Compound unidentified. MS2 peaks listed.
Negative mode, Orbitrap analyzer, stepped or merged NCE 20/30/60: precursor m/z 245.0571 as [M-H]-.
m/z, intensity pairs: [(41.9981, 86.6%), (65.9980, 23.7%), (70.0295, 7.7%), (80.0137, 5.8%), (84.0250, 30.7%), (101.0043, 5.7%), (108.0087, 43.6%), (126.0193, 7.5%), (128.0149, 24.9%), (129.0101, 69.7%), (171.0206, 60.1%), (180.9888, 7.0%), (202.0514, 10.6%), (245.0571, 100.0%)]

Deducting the [M-H]- adduct from the precursor gives 245.0571 + 1.0073 = 246.0644 Da.
Mass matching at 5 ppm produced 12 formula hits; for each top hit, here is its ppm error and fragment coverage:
C12H10N2O4 +1.3 ppm, 46%
C5H16ClN4O3P -1.9 ppm, 52%
C7H13F3N2O2S -2.5 ppm, 54%
C9H11FN2O5 -3.3 ppm, 98%
C7H11ClN6O2 +4.8 ppm, 44%
Consensus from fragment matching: C9H11FN2O5 (-3.3 ppm error, RDBE 5).
Which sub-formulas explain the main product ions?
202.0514 C8H9FNO4-, loss of CHNO
171.0206 C6H4FN2O3-, loss of C3H6O2
129.0101 C4H2FN2O2-, loss of C5H8O3
128.0149 C5H3FNO2-, loss of C4H7NO3
108.0087 C5H2NO2-, loss of C4H8FNO3
41.9981 CNO-, loss of C8H10FNO4; cyanate
Spectrum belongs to doxifluridine (C9H11FN2O5); structure given as CC1OC(n2cc(F)c(=O)[nH]c2=O)C(O)C1O.
